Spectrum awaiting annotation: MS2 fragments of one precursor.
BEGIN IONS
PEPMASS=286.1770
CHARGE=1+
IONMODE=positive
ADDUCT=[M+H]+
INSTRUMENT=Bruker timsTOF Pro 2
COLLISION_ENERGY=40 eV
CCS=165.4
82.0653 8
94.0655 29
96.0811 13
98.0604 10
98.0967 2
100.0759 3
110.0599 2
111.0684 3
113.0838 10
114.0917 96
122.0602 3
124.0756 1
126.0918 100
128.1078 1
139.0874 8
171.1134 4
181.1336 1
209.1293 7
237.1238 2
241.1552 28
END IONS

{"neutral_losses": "CH3NO (formamide (or NH3 + CO)) to 241.1552", "formula": "C13H23N3O4", "smiles": "COCC1(C(N)=O)CCCN1CC(=O)N1CCOCC1"}
